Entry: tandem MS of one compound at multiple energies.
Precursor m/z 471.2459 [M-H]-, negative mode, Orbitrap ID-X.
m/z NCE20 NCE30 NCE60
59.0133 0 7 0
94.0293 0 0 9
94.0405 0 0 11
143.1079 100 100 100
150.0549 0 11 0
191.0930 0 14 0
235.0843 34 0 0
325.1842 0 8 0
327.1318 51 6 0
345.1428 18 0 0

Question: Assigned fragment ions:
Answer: 345.1428 C13H21N4O7-; 327.1318 C13H19N4O6-; 235.0843 C10H11N4O3-; 191.0930 C8H15O5-; 143.1079 C8H15O2-; 94.0405 C4H4N3-
Question: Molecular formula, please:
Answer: C21H36N4O8
Question: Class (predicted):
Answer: Fatty acid esters
Question: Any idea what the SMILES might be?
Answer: CCCCCCCC(=O)OCC(O)C(OC)C1OC(C(=O)O)=CC(N=C(N)N)C1NC(C)=O
Question: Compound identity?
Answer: Laninamivir octanoate
